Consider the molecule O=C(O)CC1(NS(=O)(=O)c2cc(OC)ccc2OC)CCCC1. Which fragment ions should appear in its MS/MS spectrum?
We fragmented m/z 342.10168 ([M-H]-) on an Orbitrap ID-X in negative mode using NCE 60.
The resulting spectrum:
m/z 61.97014   9 <NOS->, 77.96510   24 <NO2S->, 78.97292   11 <HNO2S->, 79.98079   37 <H2NO2S->, 92.02640   19 <C6H4O->, 120.02148   12 <C7H4O2->, 121.02935   9 <C7H5O2->, 122.02451   100, 137.02425   25, 137.04797   34, 184.99112   10 <C7H5O4S->, 216.03375   37 <C8H10NO4S->.
